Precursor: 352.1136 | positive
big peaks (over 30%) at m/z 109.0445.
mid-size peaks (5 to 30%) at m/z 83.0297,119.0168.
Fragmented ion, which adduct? [M+H]+. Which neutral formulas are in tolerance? C16H18FN3O3S (+2.9 ppm), C13H22NO8P (-5.6 ppm), C15H26ClNO2S2 (-8.6 ppm), C14H18N5O4P (-9.4 ppm); 95 CHNOPSFCl formulas within 10 ppm. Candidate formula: C16H18FN3O3S. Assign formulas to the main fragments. 119.0168 C4H7O2S+, 109.0445 C7H6F+. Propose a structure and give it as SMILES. Cc1c(C(=O)NCc2ccc(F)cc2)cnn1C1CCS(=O)(=O)C1. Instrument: Bruker timsTOF Pro 2. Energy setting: 60 eV. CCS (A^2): 189.7.
